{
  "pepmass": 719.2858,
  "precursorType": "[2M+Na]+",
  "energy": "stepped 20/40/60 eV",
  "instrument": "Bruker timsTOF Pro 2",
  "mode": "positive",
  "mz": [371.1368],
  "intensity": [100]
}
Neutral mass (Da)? 348.1474
What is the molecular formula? C21H20N2O3
double_bond_equivalents: 13
